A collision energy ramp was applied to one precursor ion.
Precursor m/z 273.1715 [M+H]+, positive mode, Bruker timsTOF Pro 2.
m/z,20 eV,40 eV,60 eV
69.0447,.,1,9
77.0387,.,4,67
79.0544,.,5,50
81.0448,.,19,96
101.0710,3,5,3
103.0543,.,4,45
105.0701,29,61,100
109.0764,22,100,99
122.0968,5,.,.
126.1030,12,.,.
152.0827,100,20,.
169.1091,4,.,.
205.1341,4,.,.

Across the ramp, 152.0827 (C7H10N3O+) is the base peak at the low end and 105.0701 (C8H9+) at the high end.
State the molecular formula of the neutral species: C15H20N4O. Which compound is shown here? 1-(1-phenylethyl)-3-[3-(1H-pyrazol-1-yl)propyl]urea. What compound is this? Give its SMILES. CC(NC(=O)NCCCn1cccn1)c1ccccc1.
